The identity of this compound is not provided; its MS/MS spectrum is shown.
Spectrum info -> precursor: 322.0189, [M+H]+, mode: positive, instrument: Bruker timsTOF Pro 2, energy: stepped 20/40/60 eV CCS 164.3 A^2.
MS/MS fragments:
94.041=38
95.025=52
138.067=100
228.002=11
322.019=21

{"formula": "C13H12BrN3O2", "smiles": "c12cc(Br)ccc1OCCN(C(=O)c1cnc[nH]1)C2", "name": "7-bromo-4-(1H-imidazole-5-carbonyl)-2,3,4,5-tetrahydro-1,4-benzoxazepine"}
